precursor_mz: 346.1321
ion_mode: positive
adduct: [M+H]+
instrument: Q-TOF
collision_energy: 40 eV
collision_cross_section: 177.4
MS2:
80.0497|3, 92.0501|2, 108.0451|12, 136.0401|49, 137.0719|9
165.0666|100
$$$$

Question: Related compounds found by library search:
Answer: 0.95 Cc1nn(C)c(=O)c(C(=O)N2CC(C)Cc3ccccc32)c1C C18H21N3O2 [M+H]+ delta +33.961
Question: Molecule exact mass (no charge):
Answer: 345.1244
Question: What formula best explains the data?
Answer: C18H20ClN3O2
Question: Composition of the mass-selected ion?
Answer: C18H21ClN3O2+
Question: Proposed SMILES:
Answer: Cc1nn(C)c(=O)c(C(=O)N2CC(C)(C)c3c(Cl)cccc32)c1C
